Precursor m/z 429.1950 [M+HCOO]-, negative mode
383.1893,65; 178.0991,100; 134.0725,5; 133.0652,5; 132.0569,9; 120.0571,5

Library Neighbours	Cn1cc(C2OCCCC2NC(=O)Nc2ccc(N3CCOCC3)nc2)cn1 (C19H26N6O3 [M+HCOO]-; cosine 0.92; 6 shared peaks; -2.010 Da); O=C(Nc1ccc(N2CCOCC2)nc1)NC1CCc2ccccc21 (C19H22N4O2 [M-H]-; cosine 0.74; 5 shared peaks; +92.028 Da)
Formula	C21H25FN4O2
Fragments	383.1893 C21H24FN4O2-, 178.0991 C9H12N3O-, 134.0725 C7H8N3-, 132.0569 C7H6N3-, 120.0571 C6H6N3-
Neutral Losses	CH2O2 (formic acid from the adduct) to 383.1893
Groups	urea, benzene ring, pyridine, morpholine, aryl fluoride
Smiles	O=C(Nc1ccc(N2CCOCC2)nc1)NC1(c2ccc(F)cc2)CCCC1
Instrument	Bruker timsTOF Pro 2
Collision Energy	stepped 20/40/60 eV
Ccs	212.4
